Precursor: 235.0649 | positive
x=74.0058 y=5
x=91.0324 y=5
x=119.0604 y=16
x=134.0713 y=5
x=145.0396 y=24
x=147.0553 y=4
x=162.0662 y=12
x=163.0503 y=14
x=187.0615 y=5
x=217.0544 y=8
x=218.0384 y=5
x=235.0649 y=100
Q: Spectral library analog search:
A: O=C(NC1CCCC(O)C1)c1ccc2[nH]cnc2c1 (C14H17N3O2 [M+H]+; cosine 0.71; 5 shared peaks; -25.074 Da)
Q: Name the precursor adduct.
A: [M+H]+
Q: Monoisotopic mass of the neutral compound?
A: 234.0575
Q: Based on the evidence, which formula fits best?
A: C10H10N4OS
Q: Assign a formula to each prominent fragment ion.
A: 218.0384 C10H8N3OS+, 217.0544 C10H9N4S+, 187.0615 C9H7N4O+
Q: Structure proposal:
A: CSc1nc(=O)c(-c2ccccc2N)n[nH]1
Q: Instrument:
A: Orbitrap ID-X
Q: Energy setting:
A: 20% (normalized)
